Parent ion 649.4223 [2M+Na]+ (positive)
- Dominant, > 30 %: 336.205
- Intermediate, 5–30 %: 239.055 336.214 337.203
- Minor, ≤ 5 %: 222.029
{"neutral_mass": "313.2154", "formula": "C19H27N3O", "fragments": "336.205 C19H27N3NaO+", "rdbe": "8", "instrument": "Bruker timsTOF Pro 2", "collision_energy": "40 eV", "ccs": "271.4"}
